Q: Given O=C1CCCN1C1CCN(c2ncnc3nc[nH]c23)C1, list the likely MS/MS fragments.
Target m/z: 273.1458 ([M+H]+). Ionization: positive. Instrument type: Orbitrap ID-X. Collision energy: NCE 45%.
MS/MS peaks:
# abundant, over 30%
148.0618, 188.0931
# less abundant, 5 to 30%
110.0964, 138.0914, 171.0665, 227.1039, 273.1459
